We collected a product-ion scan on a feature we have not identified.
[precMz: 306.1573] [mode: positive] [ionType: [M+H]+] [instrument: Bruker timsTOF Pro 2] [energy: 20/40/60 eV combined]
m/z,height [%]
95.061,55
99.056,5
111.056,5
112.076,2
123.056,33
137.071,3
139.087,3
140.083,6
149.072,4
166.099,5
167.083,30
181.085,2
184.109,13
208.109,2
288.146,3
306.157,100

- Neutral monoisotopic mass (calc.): 305.1488
- Calculated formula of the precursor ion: C14H20N5O3+
- m/z 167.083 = C8H11N2O2+
- Composition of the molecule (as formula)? C14H19N5O3
- Unsaturation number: 8
- Groups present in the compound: amide, pyrazole
- Predicted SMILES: Cn1cc(OC2COCC2NC(=O)Cc2ccnn2C)cn1
